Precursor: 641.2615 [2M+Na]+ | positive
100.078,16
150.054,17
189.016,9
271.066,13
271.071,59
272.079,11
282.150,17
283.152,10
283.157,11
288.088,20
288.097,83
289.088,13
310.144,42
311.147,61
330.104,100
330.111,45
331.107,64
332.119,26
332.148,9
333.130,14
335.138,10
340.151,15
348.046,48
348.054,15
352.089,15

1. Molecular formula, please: C19H19NO3
2. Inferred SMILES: Cc1cccc(C2(C(=O)NCc3ccc(C(=O)O)cc3)CC2)c1
3. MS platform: Bruker timsTOF Pro 2
4. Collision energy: 40 eV
5. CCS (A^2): 246.9
